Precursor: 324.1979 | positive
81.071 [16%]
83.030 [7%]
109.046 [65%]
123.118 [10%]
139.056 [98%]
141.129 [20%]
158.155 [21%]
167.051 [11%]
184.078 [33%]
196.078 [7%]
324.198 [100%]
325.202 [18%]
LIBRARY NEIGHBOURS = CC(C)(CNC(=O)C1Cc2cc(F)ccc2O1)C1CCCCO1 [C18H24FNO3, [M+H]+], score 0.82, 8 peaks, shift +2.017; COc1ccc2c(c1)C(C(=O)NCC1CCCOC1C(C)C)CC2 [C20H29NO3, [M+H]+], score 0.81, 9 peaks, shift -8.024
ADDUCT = [M+H]+
FORMULA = C18H26FNO3
FRAGMENTS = 184.078 C9H11FNO2+; 158.155 C9H20NO+; 141.129 C9H17O+; 139.056 C8H8FO+; 109.046 C7H6F+
SMILES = O(C)c1ccc(F)cc1CC(=O)NCC1CCCOC1C(C)C
NAME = 2-(5-fluoro-2-methoxyphenyl)-N-{[2-(propan-2-yl)oxan-3-yl]methyl}acetamide
INSTRUMENT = Bruker timsTOF Pro 2
COLLISION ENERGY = 20/40/60 eV combined
CCS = 175.4
